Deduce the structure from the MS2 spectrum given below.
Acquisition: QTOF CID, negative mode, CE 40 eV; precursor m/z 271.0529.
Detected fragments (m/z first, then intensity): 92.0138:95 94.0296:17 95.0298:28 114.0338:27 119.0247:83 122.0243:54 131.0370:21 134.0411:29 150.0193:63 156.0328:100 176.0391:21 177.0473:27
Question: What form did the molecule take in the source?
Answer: [M-H]-
Question: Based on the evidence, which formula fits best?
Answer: C14H9FN2O3
Question: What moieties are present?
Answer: amide, benzene ring, furan, aryl fluoride
Question: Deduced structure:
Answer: O=C(Nc1cc(-c2ccccc2F)no1)c1ccoc1
